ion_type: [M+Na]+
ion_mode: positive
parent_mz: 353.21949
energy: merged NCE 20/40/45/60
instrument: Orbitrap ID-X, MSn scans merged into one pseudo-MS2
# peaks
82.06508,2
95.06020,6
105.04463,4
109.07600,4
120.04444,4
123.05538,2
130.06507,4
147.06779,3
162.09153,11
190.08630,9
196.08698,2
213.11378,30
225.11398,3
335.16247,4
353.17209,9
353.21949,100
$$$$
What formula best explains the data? C20H30N2O2
SMILES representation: CC(C)(C)CC(=O)NCC(=O)N1CCCC1CCc1ccccc1
